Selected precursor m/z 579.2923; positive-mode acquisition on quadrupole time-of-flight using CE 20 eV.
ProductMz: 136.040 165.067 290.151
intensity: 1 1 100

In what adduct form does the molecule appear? [2M+H]+. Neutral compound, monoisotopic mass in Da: 289.1426. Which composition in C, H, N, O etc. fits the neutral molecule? C15H19N3O3. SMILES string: C(C)c1noc(CC)c1CNC(=O)c1ccc(O)nc1C.
